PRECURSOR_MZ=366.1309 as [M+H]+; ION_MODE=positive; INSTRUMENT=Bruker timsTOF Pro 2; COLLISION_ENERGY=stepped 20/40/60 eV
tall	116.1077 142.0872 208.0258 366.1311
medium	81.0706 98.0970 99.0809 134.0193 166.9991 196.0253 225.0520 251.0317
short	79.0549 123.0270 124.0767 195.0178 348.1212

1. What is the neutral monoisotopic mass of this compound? 365.1232
2. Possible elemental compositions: C17H23N3O2S2 (+1.2 ppm), C15H28NO3PS2 (-3.3 ppm), C12H24ClN7S2 (+3.6 ppm); 100 CHNOPSFCl formulas within 10 ppm
3. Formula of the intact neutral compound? C17H23N3O2S2
4. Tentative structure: Cc1nc(-c2ccc(CCNC(=O)N3CCC(CO)CC3)s2)cs1
